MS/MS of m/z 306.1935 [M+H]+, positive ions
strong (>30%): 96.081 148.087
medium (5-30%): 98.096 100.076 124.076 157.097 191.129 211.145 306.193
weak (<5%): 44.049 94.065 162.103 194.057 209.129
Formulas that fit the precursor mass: C13H28N3O3P (-2.0 ppm), C14H28ClN3O2 (-2.6 ppm), C15H23N5O2 (+3.4 ppm); 5 CHNOPSFCl formulas within 5 ppm. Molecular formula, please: C15H23N5O2. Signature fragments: 100.076 = methylene-morpholinium. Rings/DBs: 7. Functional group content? amide, tertiary amine, piperidine, morpholine, pyrimidine. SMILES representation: O=C(CN1CCC(Nc2ccncn2)CC1)N1CCOCC1. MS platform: Orbitrap ID-X. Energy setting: NCE 45.
